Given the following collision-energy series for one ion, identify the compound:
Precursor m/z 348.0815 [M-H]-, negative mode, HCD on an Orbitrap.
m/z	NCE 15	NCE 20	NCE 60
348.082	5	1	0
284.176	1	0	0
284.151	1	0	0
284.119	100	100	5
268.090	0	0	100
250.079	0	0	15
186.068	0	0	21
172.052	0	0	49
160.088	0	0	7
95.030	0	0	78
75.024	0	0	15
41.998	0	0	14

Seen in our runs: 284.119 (C16H15FN3O-) tops the low-energy scan, 268.090 (C15H11FN3O-) tops the high-energy scan.
- Assign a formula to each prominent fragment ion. 284.119 C16H15FN3O-, 268.090 C15H11FN3O-, 250.079 C15H9FN3-, 95.030 C6H4F-, 75.024 C6H3-, 41.998 CNO-
- Give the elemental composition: C16H16FN3O3S
- Structure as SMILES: Cc1cc2c(cc1NC(=O)c1cccc(F)c1)N(C)S(=O)(=O)N2C
